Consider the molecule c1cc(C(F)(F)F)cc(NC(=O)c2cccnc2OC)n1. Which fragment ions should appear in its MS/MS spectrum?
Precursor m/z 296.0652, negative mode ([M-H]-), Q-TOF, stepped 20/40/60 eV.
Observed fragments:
m/z (Th),Rel. Int.,Annotation
264.038,100,C12H5F3N3O-
198.069,6,
197.029,6,
112.001,6,
CCS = 164.0
